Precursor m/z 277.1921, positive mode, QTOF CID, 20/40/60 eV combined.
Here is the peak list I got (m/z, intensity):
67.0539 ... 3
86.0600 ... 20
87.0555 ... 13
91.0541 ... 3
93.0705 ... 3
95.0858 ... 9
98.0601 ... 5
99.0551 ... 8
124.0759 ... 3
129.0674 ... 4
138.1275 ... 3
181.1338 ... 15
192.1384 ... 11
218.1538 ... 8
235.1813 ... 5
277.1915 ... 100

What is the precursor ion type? [M+H-CH3OH]+. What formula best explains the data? C17H28N2O3. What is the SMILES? COC(C(=O)N1CCN(C(C)=O)C2(CCCCC2)C1)C1CC1.
